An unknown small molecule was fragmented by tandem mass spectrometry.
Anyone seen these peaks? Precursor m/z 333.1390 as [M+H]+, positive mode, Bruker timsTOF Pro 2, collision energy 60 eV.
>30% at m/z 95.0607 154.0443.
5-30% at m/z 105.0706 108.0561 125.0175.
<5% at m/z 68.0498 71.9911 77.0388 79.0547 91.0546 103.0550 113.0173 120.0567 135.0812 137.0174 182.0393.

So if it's [M+H]+, the molecule itself is 333.1390 - 1.0073 = 332.1317 Da.
Note: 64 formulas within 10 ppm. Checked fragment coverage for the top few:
C13H21FN4O3S -0.3 ppm, 100%
C9H20N10S2 +1.0 ppm, 100%
C16H20N4O2S +3.1 ppm, 100%
C11H21ClN8S +5.7 ppm, 100%
Candidates C16H20N4O2S and C9H20N10S2 share identical fragment coverage; final call C16H20N4O2S (+3.1 ppm, RDBE 9).
Product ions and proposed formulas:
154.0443 C6H8N3S+, loss of C10H13NO2
125.0175 C5H5N2S+, loss of C11H16N2O2
108.0561 C5H6N3+, loss of C11H15NO2S
105.0706 C8H9+, loss of C8H12N4O2S
95.0607 C5H7N2+, loss of C11H14N2O2S
Formula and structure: C16H20N4O2S; COc1ccccc1CCNC(=O)CSc1nc(C)cc(N)n1
